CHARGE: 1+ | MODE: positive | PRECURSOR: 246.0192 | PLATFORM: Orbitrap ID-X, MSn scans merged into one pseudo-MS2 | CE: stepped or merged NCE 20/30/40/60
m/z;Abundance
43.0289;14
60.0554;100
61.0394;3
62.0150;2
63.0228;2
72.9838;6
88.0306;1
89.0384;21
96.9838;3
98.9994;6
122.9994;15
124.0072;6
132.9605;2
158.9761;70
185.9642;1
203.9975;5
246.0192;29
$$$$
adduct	[M+H]+
candidate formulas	C8H3N7OS (-0.2 ppm), C8H9ClN3O2P (-0.7 ppm), C9H9Cl2N3O (-1.4 ppm); 12 CHNOPSFCl formulas within 5 ppm
formula	C9H9Cl2N3O
name	guanfacine
smiles	c1(Cl)cccc(Cl)c1CC(=O)N=C(N)N
